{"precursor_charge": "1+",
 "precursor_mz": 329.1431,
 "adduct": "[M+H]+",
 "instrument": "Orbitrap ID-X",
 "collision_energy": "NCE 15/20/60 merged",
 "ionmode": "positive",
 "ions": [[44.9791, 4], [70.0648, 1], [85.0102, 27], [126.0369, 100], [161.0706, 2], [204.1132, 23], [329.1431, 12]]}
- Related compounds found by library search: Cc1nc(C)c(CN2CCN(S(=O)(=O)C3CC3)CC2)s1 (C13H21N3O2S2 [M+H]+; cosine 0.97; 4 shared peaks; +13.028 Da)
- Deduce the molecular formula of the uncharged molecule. C17H20N4OS
- m/z 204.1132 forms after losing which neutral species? C6H7NS
- Give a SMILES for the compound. Cc1nc(C)c(CN2CCN(c3nc4ccccc4o3)CC2)s1
